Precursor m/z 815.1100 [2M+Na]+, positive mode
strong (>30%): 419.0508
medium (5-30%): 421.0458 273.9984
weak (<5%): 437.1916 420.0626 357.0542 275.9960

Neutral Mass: 396.0601
Formula: C17H12ClF3N4O2
Instrument: Bruker timsTOF Pro 2
Collision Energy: 60 eV
Ccs: 271.8
